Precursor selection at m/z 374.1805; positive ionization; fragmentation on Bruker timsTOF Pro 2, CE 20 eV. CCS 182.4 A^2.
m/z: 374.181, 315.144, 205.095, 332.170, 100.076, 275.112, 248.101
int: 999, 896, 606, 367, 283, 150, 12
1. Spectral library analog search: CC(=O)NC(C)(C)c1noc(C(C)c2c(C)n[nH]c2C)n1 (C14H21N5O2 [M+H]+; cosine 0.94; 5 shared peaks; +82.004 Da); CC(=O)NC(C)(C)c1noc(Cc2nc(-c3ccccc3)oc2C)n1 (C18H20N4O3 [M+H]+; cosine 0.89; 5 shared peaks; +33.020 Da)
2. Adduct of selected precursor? [M+H]+
3. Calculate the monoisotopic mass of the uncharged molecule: 373.1726
4. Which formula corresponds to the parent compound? C16H22F3N5O2
5. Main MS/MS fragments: 332.170 C14H21F3N5O+, 315.144 C14H18F3N4O+, 275.112 C11H14F3N4O+, 205.095 C9H12F3N2+, 100.076 C5H10NO+
6. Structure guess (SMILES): c1(C)c(C(C)c2nc(C(C)(C)NC(C)=O)no2)c(C)nn1CC(F)(F)F
